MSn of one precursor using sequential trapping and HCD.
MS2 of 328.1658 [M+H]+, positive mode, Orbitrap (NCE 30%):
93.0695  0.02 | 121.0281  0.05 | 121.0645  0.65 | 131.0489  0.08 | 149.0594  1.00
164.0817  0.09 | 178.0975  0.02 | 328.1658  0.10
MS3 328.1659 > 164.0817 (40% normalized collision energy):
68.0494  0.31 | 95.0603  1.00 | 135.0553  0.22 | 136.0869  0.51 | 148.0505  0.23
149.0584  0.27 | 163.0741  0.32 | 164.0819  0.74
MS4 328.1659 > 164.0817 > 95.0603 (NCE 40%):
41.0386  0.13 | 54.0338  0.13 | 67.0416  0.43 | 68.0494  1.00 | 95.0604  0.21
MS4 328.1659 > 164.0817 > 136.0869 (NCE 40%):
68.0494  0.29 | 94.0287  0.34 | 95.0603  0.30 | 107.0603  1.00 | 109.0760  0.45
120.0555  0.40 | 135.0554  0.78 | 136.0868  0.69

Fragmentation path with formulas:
C18H22N3O3+ -(C10H12O2)-> C8H10N3O+ -(C3H3NO)-> C5H7N2+
C18H22N3O3+ -(C10H12O2)-> C8H10N3O+ -(CO)-> C7H10N3+
Formula: C18H21N3O3
Smiles: CCOc1ccccc1C(=O)N1CCN(C)c2nc(OC)ccc21
